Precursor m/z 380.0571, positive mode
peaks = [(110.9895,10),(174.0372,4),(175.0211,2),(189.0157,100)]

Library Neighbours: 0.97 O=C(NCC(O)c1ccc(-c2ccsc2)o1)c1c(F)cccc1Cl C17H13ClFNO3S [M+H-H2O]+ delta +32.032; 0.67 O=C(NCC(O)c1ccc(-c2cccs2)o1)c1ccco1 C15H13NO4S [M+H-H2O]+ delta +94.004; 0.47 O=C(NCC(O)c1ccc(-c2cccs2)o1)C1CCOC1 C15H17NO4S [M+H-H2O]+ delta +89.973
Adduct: [M+H-H2O]+
Formula: C18H14F3NO4S
Smiles: O=C(NCC(O)c1ccc(-c2cccs2)o1)c1ccc(OC(F)(F)F)cc1
Instrument: Orbitrap ID-X
Collision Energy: NCE 30
